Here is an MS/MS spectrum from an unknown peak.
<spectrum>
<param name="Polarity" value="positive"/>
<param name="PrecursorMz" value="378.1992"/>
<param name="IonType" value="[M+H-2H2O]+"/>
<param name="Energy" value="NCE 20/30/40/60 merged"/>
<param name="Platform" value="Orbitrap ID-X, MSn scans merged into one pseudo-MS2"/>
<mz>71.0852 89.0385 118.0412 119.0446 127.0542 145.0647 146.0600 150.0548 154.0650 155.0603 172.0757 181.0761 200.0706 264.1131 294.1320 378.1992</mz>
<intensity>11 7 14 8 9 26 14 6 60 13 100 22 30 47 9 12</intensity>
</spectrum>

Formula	C21H28BN3O5
Name	Delanzomib
Smiles	CC(C)CC(NC(=O)C(NC(=O)c1cccc(-c2ccccc2)n1)C(C)O)B(O)O
